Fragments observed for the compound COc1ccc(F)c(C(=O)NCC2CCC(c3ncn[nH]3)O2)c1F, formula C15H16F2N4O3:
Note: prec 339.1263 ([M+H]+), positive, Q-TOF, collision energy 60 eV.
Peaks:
masses: [171.026,95.030,143.031,128.008,113.020,134.072,108.056,75.023,98.035,92.050,156.003,114.028]
heights: [999,680,601,359,206,186,179,105,102,80,74,60]
